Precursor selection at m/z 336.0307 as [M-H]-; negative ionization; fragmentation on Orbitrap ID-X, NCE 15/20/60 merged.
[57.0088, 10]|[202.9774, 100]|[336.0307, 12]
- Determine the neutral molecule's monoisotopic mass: 337.0385
- Formulas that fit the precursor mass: C14H13ClN3O3P (-1.0 ppm), C11H11ClF3N5S (+1.2 ppm), C15H13Cl2N3O2 (-1.5 ppm), C10H10ClF2N5O4 (-2.9 ppm), C13H11N3O6S (+3.3 ppm); 50 CHNOPSFCl formulas within 5 ppm
- Formula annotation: C15H13Cl2N3O2
- What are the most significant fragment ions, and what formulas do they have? 57.0088 CHN2O-
- What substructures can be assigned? amide, urea, benzene ring, aryl chloride
- Any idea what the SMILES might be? Cc1cccc(NC(=O)NNC(=O)c2ccc(Cl)c(Cl)c2)c1
